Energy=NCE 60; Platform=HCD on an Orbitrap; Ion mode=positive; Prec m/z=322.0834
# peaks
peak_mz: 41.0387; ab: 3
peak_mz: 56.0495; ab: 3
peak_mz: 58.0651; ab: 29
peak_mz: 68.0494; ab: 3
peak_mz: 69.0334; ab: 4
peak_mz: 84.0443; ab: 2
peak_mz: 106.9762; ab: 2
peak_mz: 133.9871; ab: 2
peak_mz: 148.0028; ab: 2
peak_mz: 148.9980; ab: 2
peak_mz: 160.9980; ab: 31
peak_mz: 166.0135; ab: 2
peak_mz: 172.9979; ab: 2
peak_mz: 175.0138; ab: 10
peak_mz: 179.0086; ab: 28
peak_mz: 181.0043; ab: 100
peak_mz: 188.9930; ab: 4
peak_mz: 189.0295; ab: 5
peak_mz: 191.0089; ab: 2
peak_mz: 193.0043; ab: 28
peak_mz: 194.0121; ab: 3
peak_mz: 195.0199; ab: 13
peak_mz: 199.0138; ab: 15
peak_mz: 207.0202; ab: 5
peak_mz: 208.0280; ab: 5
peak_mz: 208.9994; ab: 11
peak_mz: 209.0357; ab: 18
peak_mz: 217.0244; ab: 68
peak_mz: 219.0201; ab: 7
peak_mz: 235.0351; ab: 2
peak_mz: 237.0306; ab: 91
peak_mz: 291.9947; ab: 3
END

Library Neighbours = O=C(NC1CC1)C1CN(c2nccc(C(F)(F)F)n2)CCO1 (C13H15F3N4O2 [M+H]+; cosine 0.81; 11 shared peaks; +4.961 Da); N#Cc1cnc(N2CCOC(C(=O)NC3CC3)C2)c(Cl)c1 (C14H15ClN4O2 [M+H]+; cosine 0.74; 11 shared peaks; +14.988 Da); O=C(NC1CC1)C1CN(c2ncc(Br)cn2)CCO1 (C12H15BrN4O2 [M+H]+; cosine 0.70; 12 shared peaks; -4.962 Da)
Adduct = [M+H]+
Formula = C12H14F3N3O2S
Rdbe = 6
Smiles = O=C(NC1CC1)C1CN(c2nc(C(F)(F)F)cs2)CCO1
